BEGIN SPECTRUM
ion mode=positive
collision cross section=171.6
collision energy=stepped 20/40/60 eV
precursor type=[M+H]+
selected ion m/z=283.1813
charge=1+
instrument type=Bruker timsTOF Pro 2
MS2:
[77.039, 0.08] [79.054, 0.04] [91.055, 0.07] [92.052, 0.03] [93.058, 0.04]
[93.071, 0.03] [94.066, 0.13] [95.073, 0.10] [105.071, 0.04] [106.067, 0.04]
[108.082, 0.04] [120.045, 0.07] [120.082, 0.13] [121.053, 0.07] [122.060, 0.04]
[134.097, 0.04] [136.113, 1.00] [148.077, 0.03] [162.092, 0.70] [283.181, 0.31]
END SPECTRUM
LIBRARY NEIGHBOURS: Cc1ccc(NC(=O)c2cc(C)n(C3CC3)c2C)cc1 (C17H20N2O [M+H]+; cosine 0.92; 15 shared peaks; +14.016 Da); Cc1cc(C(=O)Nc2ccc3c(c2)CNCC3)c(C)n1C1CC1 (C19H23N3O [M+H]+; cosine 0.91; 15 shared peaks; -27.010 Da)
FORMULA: C18H22N2O
SMILES: Cc1ccc(NC(=O)c2cc(C)n(C3CC3)c2C)c(C)c1
